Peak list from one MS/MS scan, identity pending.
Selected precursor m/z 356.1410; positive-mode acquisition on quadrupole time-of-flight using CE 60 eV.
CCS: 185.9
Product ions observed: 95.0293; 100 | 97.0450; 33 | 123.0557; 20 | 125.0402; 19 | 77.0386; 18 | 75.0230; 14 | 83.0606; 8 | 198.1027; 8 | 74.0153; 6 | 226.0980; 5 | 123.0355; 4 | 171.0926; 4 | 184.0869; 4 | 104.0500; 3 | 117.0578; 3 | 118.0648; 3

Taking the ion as [M+H]+, the neutral mass is 356.1410 - 1.0073 = 355.1337 Da.
Mass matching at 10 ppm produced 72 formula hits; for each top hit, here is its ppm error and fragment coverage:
C12H18FN9OS -0.5 ppm, 100%
C19H18FN3O3 +1.4 ppm, 100%
C9H16F3N9O3 +2.5 ppm, 100%
C19H21N3O2S -4.9 ppm, 100%
Equal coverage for C19H18FN3O3 and C9H16F3N9O3 in the MS/MS; the formula we report is C19H18FN3O3 (+1.4 ppm, RDBE 12).
Candidate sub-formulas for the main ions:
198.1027 C12H12N3+, loss of C7H7FO3
125.0402 C7H6FO+, loss of C12H13N3O2
97.0450 C6H6F+, loss of C13H13N3O3
95.0293 C6H4F+, loss of C13H15N3O3
83.0606 C4H7N2+, loss of C15H12FNO3
77.0386 C6H5+, loss of C13H14FN3O3; phenyl
75.0230 C6H3+, loss of C13H16FN3O3
Bond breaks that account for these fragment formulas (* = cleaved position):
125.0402 *COc1ccc(F)cc1
97.0450 *c1ccc(F)cc1
95.0293 *c1ccc(F)cc1
77.0386 *c1ccccc1
Note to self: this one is Cc1c(NC(=O)COc2ccc(F)cc2)c(=O)n(-c2ccccc2)n1C, C19H18FN3O3.
